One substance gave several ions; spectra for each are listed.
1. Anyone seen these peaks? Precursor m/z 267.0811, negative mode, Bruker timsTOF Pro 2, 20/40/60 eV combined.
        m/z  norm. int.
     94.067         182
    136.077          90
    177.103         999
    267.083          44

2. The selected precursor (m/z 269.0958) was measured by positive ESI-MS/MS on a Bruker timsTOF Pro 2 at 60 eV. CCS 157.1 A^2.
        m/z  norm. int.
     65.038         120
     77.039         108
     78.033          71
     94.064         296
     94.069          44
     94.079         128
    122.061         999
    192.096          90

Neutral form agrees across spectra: 268.0884 from 267.0811 as [M-H]-, 268.0885 from 269.0958 as [M+H]+.
Which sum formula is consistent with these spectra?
C12H16N2O3S
Annotate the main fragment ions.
from the [M-H]- precursor, 177.103 C10H13N2O-, 94.067 C6H8N-
Q: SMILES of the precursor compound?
Cc1ccc(C(=O)NC2(C(=O)O)CCSC2)n1C
